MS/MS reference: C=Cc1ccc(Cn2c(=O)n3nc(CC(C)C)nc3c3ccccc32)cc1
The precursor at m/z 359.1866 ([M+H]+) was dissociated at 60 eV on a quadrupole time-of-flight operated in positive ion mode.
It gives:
91.055	45	C7H7+
115.055	61	C9H7+
117.070	100	C9H9+
Ion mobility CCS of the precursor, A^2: 193.3
